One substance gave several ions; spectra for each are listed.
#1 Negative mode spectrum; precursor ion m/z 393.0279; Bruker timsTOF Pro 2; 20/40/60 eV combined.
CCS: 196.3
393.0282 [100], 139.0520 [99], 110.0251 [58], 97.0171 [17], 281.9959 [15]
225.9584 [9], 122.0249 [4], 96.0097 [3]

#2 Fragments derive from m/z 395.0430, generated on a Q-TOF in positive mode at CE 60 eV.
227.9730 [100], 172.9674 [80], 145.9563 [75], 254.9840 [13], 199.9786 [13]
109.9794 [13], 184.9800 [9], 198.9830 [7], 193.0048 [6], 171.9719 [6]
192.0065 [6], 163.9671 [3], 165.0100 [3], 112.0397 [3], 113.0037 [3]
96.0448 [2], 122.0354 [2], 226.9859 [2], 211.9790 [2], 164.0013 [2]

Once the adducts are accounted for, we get 394.0352 from 393.0279 as [M-H]-, 394.0357 from 395.0430 as [M+H]+.
- What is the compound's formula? C15H12Cl2N6O3
- For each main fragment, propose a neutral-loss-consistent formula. from the [M+H]+ precursor, 145.9563 C5H2Cl2N+, 112.0397 C5H6NO2+, 109.9794 C5HClN+
- Proposed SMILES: O=C1NC(=O)C2CN(C(=O)Nc3cnn(-c4ncc(Cl)cc4Cl)c3)CC12
